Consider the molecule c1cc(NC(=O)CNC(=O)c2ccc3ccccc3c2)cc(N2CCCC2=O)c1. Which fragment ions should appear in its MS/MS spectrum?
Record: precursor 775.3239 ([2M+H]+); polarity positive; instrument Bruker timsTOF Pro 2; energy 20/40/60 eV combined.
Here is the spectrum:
strong (>30%): 177.103 388.166
medium (5-30%): 155.050 212.071
weak (<5%): 184.076 257.091
